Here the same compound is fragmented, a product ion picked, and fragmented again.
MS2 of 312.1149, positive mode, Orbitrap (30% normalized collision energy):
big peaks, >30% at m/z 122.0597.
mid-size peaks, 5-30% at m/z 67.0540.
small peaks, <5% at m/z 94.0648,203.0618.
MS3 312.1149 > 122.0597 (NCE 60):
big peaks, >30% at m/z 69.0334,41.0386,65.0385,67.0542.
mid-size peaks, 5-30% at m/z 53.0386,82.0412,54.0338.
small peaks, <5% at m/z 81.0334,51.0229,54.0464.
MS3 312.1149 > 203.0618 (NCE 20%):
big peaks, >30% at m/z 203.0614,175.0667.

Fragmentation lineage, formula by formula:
C17H15FN3O2+ -(C10H7FN2O)-> C7H8NO+
C17H15FN3O2+ -(C6H7NO)-> C11H8FN2O+
adduct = [M+H]+
formula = C17H14FN3O2
smiles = O=c1ccc(-c2ccccc2F)nn1Cc1ncc(C2CC2)o1
name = 2-[(5-cyclopropyl-1,3-oxazol-2-yl)methyl]-6-(2-fluorophenyl)-2,3-dihydropyridazin-3-one
